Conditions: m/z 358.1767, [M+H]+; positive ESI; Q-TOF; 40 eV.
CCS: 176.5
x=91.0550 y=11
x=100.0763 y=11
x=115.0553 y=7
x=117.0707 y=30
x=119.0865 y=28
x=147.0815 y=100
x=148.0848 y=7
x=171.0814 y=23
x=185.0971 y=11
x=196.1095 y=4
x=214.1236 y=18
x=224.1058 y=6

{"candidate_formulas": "C14H26F3N3O2S (-1.0 ppm), C19H23N3O4 (+1.6 ppm), C12H20F5N7 (-1.7 ppm), C17H22F3N3O2 (+8.4 ppm); 55 CHNOPSFCl formulas within 10 ppm", "formula": "C19H23N3O4", "diagnostic_ions": "91.0550 = benzyl/tropylium", "smiles": "COC1CC(c2nnc(C)o2)N(C(=O)COc2ccc3c(c2)CCC3)C1"}
